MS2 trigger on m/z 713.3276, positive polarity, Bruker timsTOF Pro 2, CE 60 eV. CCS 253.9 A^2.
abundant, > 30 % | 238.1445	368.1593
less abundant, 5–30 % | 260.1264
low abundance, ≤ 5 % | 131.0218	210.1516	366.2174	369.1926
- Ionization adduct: [2M+Na]+
- Best-fit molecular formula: C18H23N3O4
- Deduced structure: O=C(CCc1nc(-c2ccco2)no1)N1CCC(C2CCOC2)CC1
